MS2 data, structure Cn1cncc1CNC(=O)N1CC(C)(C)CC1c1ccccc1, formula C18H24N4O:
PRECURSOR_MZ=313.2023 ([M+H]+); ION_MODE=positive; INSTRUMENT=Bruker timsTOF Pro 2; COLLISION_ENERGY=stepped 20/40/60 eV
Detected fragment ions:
HIGH (above 30% of base peak): m/z 138.067	313.203
MID (5-30%): m/z 83.061	95.061	96.069	117.071	176.144
LOW (below 5%): m/z 159.117
CCS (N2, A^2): 179.8
